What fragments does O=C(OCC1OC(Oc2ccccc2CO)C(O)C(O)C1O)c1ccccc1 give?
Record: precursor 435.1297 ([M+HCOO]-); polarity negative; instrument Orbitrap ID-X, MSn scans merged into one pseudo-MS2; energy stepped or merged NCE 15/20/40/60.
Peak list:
44.9978:28
65.0395:13
93.0344:93
121.0294:100
123.0448:66
389.1217:3
435.1275:3
